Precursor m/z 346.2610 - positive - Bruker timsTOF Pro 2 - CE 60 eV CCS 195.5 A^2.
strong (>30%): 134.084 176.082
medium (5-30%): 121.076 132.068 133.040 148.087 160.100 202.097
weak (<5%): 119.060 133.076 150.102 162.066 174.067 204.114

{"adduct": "[M+H]+", "formula": "C19H31N5O", "smiles": "CCN1CCN(c2cc(CNC(=O)NCCC3CCC3)ccn2)CC1"}
